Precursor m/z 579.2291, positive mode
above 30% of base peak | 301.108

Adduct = [2M+Na]+
Formula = C13H18N4OS
Instrument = Bruker timsTOF Pro 2
Collision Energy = 20 eV
Ccs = 239.3
